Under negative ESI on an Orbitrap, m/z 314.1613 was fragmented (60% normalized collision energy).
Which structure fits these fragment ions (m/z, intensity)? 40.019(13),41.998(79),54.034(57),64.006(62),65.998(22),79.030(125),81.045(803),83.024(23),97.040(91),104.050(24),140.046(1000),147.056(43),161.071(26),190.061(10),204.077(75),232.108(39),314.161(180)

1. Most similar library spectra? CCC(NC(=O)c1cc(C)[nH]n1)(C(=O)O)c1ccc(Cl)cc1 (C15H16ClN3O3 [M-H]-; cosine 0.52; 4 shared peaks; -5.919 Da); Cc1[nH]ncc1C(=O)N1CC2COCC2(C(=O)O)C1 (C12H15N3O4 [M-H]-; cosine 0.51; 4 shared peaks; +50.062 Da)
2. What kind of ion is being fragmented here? [M-H]-
3. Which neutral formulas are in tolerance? C11H21F4N5O (+1.1 ppm), C12H26FNO7 (-2.4 ppm), C16H21N5O2 (-3.0 ppm), C14H20F3N5 (+4.7 ppm); 13 CHNOPSFCl formulas within 5 ppm
4. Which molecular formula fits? C16H21N5O2
5. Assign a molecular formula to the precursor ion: C16H20N5O2-
6. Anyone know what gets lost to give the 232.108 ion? C4H6N2
7. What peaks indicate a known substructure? 41.998 = cyanate
8. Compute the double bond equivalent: 9
9. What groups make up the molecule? piperidine, pyrrolidine, pyrazole, pyrimidine
10. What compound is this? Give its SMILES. Cc1cnn(C2CC3CCC(C2)N3c2cc(=O)n(C)c(=O)[nH]2)c1
